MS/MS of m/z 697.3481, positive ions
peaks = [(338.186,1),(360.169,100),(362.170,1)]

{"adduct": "[2M+Na]+", "neutral_mass": "337.1790", "formula": "C20H23N3O2", "fragments": "360.169 C20H23N3NaO2+", "instrument": "Bruker timsTOF Pro 2", "collision_energy": "20 eV", "ccs": "274.3"}
